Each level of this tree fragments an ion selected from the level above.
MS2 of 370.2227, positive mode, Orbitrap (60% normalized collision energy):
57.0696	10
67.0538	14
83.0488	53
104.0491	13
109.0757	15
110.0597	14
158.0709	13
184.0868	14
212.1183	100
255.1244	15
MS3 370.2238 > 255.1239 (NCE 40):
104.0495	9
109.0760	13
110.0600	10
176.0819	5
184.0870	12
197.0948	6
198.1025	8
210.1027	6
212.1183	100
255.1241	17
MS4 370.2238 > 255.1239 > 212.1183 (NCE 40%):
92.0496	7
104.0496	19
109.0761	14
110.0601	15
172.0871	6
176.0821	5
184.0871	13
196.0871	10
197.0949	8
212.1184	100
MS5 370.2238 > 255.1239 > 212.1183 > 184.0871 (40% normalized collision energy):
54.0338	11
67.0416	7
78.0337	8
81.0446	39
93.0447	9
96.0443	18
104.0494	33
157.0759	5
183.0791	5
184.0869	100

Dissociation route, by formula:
C20H28N5O2+ -(C6H13NO)-> C14H15N4O+ -(CHNO)-> C13H14N3+ -(C2H4)-> C11H10N3+
- Ionized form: [M+H]+
- Determine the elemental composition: C20H27N5O2
- Translate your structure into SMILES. CN(C(=O)N1CCC(c2nc(-c3ccccc3)n[nH]2)CC1)C1CCOCC1
- Common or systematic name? N-methyl-N-(oxan-4-yl)-4-(3-phenyl-1H-1,2,4-triazol-5-yl)piperidine-1-carboxamide
